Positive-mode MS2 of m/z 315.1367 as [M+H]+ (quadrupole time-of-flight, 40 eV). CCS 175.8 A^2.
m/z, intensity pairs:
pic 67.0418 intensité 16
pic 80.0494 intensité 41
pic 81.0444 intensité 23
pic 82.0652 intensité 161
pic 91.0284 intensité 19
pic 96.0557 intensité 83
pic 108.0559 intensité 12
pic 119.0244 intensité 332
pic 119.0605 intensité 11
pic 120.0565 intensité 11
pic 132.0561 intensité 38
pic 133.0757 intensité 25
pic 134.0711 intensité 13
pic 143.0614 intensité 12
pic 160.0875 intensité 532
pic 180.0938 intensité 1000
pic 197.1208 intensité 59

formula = C15H15FN6O
precursor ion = C15H16FN6O+
smiles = N#Cc1cc(C(=O)NCC2CC(F)CN2c2cccnn2)c[nH]1
